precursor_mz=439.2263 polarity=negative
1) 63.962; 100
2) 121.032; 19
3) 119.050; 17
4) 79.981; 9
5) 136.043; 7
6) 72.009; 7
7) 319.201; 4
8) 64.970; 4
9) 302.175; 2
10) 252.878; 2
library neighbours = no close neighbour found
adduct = [M-H]-
candidate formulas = C16H37N6O4PS (+0.3 ppm), C23H37FN2OS2 (+1.0 ppm), C22H36N2O5S (-2.1 ppm); 56 CHNOPSFCl formulas within 5 ppm
formula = C22H36N2O5S
fragments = 121.032 C4H9O2S-, 119.050 C8H7O-, 63.962 O2S-
class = Amino acids, peptides, and analogues
smiles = C1CC(CCCCOc2ccc(CC(NS(=O)(=O)CCCC)C(=O)O)cc2)CCN1
name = tirofiban
instrument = Orbitrap ID-X
collision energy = 60% (normalized)
